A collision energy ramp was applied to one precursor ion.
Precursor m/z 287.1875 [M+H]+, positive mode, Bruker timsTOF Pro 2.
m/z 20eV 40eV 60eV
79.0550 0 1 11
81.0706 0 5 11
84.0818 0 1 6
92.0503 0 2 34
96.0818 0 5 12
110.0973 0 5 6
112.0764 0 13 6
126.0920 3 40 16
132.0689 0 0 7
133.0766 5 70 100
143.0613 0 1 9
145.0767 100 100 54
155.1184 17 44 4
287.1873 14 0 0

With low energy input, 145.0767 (C9H9N2+) is the prominent product ion; with high energy input, 133.0766 (C8H9N2+) is.
1. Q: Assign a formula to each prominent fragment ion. 155.1184 C8H15N2O+, 145.0767 C9H9N2+, 133.0766 C8H9N2+, 126.0920 C7H12NO+, 112.0764 C6H10NO+, 96.0818 C6H10N+, 92.0503 C6H6N+, 81.0706 C6H9+
2. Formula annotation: C16H22N4O
3. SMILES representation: Cc1cccn2c(CN3CCCC(CC(N)=O)C3)cnc12
